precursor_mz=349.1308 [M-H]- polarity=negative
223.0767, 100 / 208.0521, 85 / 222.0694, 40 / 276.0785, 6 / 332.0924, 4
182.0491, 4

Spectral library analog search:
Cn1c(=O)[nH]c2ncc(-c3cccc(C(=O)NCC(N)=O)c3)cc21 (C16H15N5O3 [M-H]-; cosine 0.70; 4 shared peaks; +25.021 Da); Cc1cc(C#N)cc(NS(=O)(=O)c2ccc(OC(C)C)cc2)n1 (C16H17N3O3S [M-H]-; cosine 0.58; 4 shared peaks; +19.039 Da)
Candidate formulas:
C10H20FN8O3P (+0.2 ppm), C19H18N4O3 (+0.5 ppm), C11H25ClF2N4O2S (+7.4 ppm), C14H16F2N8O (-9.8 ppm); 76 CHNOPSFCl formulas within 10 ppm
Neutral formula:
C19H18N4O3
Determine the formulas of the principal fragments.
276.0785 C16H10N3O2-; 222.0694 C13H8N3O-; 208.0521 C12H6N3O-
Q: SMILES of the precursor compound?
Cn1c(=O)[nH]c2ncc(-c3cccc(C(=O)NC4C5COCC54)c3)cc21
What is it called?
3-{1-methyl-2-oxo-1H,2H,3H-imidazo[4,5-b]pyridin-6-yl}-N-[(1R,5S,6R)-3-oxabicyclo[3.1.0]hexan-6-yl]benzamide
Which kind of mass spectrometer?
Bruker timsTOF Pro 2
Energy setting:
60 eV
Collision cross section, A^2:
198.1
